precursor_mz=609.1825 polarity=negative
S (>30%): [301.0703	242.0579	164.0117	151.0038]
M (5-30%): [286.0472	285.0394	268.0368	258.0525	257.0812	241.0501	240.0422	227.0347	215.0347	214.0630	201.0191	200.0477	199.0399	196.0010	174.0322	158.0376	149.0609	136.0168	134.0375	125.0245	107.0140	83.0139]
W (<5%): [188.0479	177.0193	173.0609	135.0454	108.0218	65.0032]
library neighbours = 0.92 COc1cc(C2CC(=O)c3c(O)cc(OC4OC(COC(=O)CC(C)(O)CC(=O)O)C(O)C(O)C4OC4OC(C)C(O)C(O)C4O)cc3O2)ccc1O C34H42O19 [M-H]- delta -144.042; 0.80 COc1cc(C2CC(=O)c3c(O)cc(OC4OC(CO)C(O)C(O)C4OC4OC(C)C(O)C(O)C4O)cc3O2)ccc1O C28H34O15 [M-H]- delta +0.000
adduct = [M-H]-
formula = C28H34O15
fragments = 301.0703 C16H13O6-, 164.0117 C8H4O4-, 151.0038 C7H3O4-
rdbe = 12
np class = Shikimates and Phenylpropanoids / Flavonoids / Flavanones
smiles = COc1ccc(C2CC(=O)c3c(O)cc(OC4OC(COC5OC(C)C(O)C(O)C5O)C(O)C(O)C4O)cc3O2)cc1O
name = hesperidin
main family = Rutaceae
instrument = Orbitrap ID-X
collision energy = NCE 60
